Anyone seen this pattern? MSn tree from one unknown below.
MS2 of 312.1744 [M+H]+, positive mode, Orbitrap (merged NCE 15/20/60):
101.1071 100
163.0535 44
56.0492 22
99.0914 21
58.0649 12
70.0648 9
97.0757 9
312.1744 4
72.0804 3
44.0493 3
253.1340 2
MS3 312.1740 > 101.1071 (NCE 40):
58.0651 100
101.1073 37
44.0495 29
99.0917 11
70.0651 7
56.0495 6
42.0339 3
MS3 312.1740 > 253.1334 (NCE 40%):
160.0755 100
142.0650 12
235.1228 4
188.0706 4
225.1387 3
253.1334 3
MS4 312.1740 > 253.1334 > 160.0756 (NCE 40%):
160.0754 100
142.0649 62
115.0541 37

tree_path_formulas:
C15H26N3O2S+ -(C10H13NO2S)-> C5H13N2+
Formula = C15H25N3O2S
Smiles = CCC(CNS(=O)(=O)N1CCN(C)CC1)c1ccccc1
